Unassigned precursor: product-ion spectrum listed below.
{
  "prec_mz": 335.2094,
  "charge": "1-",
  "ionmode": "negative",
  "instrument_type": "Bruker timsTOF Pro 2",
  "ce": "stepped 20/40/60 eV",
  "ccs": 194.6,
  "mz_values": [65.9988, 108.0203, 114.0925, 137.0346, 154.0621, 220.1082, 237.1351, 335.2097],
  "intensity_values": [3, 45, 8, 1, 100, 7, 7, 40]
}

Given [M-H]-, one obtains M = 335.2094 + 1.0073 = 336.2167 Da.
formula_candidates=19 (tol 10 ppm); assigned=C17H28N4O3; error=+1.6 ppm; rdbe=6
Explaining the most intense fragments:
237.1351 C11H17N4O2-, loss of C6H10O
220.1082 C11H14N3O2-, loss of C6H13NO
154.0621 C6H8N3O2-, loss of C11H19NO
114.0925 C6H12NO-, loss of C11H15N3O2
108.0203 C4H2N3O-, loss of C13H25NO2
Fragments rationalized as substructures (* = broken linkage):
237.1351 *N1CCC(n2ncc(C(=O)OCC)c2N)CC1
220.1082 *c1c(C(=O)OCC)cnn1C1CCN(*)CC1
154.0621 *n1ncc(C(=O)OCC)c1N
114.0925 *N(*)C(=O)CCC(C)C
All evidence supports C17H28N4O3 with the connectivity CCOC(=O)c1cnn(C2CCN(C(=O)CCC(C)C)CC2)c1N.
